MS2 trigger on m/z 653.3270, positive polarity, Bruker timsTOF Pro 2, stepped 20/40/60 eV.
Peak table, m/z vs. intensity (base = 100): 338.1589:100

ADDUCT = [2M+Na]+
FORMULA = C16H21N5O2
PRECURSOR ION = C32H42N10NaO4+
